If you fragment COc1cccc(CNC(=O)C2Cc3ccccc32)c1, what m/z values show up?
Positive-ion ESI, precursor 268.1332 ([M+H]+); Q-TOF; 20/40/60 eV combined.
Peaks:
Medium (5-30%):
79.054 [C6H7+], 91.055 [C7H7+], 94.042 [C6H6O+], 103.054 [C8H7+], 109.065 [C7H9O+], 115.055 [C9H7+], 117.058 [C8H7N+], 132.081 [C9H10N+], 146.061 [C9H8NO+], 160.076 [C10H10NO+], 165.071, 208.089 [C15H12O+], 211.112, 223.112
Strong (30-100%):
77.039 [C6H5+], 105.070 [C8H9+], 121.065 [C8H9O+], 133.065 [C9H9O+], 136.076 [C8H10NO+], 268.134 [C17H18NO2+]
Collision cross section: 164.7
